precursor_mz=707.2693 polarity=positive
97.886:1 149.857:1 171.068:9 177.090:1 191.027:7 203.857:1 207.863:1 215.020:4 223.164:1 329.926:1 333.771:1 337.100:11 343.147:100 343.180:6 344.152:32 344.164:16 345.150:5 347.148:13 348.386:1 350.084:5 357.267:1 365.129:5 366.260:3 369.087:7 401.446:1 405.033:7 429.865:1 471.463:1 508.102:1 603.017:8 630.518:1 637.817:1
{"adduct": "[2M+Na]+", "formula": "C19H22N2O2S", "name": "dimethyl[({tetracyclo[6.6.2.0^{2,7}.0^{9,14}]hexadeca-2,4,6,9,11,13-hexaen-15-yl}methyl)sulfamoyl]amine", "smiles": "CN(C)S(=O)(=O)NCC1CC2c3ccccc3C1c1ccccc12", "instrument": "Bruker timsTOF Pro 2", "collision_energy": "stepped 20/40/60 eV", "ccs": "247.1"}
